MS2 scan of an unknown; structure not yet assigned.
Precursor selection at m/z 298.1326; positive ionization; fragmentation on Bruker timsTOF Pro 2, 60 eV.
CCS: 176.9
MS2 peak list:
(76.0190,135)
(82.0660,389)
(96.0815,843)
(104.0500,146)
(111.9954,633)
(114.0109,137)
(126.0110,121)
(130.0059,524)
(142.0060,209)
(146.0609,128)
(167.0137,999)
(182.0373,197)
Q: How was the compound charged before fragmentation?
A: [M+H]+
Q: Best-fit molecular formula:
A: C14H20ClN3O2
Q: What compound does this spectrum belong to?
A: 2-{4-[(5-chloropyridin-3-yl)oxy]piperidin-1-yl}-N,N-dimethylacetamide
Q: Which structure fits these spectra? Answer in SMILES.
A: CN(C)C(=O)CN1CCC(Oc2cncc(Cl)c2)CC1
